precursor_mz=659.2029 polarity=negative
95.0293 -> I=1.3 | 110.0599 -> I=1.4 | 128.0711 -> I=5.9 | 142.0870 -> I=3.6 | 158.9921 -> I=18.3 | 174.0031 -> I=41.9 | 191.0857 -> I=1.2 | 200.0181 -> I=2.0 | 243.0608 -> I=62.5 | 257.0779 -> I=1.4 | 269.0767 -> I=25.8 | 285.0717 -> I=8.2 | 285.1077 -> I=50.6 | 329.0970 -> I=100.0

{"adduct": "[2M-H]-", "formula": "C14H19FN2O4S", "precursor_ion": "C28H37F2N4O8S2-", "groups": "carboxylic acid, tertiary amine, sulfonamide, benzene ring, piperazine, aryl fluoride", "smiles": "O=C(O)CCCN1CCN(S(=O)(=O)c2ccc(F)cc2)CC1", "instrument": "Bruker timsTOF Pro 2", "collision_energy": "60 eV", "ccs": "230.6"}
